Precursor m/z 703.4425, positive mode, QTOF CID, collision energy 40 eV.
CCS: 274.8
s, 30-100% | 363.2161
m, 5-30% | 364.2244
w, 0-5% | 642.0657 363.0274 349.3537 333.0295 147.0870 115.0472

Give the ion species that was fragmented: [2M+Na]+
Theoretical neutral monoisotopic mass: 340.2263
State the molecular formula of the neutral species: C20H28N4O
Main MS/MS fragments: 363.2161 C20H28N4NaO+
